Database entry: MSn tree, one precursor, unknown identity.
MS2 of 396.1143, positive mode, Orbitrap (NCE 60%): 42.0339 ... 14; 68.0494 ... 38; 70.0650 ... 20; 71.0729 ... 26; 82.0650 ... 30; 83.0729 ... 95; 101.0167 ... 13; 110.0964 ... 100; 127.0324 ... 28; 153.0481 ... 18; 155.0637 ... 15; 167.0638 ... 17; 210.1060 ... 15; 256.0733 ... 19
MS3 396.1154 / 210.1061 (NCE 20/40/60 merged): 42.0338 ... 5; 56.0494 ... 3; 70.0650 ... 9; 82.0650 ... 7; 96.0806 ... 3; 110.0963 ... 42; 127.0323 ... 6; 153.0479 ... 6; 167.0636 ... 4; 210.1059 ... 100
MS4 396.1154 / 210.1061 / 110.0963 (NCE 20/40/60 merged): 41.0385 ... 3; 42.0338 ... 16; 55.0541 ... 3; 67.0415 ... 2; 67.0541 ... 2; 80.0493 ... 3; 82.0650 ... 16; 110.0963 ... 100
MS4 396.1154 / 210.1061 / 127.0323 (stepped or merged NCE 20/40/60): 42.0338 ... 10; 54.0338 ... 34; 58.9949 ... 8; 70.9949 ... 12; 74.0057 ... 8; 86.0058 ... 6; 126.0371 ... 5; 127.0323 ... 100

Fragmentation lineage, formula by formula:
C18H23ClN3O3S+, minus C8H7ClO3 gives C10H16N3S+, minus C3H4N2S gives C7H12N+
C18H23ClN3O3S+, minus C8H7ClO3 gives C10H16N3S+, minus C5H9N gives C5H7N2S+
Q: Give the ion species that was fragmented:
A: [M+H]+
Q: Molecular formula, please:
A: C18H22ClN3O3S
Q: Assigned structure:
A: COC(=O)c1ccc(OCCN2CCCC(c3nnc(C)s3)C2)c(Cl)c1
